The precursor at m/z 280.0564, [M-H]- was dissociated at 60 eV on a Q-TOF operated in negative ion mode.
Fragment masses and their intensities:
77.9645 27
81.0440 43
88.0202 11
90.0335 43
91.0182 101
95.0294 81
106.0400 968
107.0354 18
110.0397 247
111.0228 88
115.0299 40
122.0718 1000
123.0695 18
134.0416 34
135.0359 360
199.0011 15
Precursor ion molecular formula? C12H11FN3O2S-
Formula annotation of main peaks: 122.0718 C6H8N3-, 106.0400 C5H4N3-, 95.0294 C6H4F-, 90.0335 C6H4N-
Seeing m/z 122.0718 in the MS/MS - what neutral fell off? C6H3FO2S
Deduce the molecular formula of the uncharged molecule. C12H12FN3O2S
Molecular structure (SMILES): Cc1cc(C)nc(NS(=O)(=O)c2cccc(F)c2)n1
